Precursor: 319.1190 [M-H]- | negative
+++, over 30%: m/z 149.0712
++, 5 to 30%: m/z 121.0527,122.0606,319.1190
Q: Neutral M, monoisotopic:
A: 320.1273
Q: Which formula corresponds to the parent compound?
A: C18H16N4O2
Q: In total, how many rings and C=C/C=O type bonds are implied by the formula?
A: 13
Q: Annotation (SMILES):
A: n1cccc2c(NC(=O)Cn3nc(C4CC4)ccc3=O)cccc12
Q: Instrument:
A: Orbitrap ID-X
Q: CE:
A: 20% (normalized)
